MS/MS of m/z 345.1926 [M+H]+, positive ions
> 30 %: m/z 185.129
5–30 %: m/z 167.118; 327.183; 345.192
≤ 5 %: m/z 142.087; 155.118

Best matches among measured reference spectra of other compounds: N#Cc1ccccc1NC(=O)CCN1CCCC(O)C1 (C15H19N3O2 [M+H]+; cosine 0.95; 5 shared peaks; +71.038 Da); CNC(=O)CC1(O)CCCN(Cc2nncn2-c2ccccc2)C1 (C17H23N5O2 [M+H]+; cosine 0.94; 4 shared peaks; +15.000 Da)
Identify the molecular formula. C18H24N4O3
Which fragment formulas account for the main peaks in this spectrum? 327.183 C18H23N4O2+, 185.129 C9H17N2O2+, 167.118 C9H15N2O+
Neutral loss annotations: H2O (water) to 327.183
SMILES: CNC(=O)CC1(O)CCCN(Cc2nc(Cc3ccccc3)no2)C1
Name: 2-{1-[(3-benzyl-1,2,4-oxadiazol-5-yl)methyl]-3-hydroxypiperidin-3-yl}-N-methylacetamide
MS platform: Bruker timsTOF Pro 2
Energy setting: 20 eV
CCS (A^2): 179.1
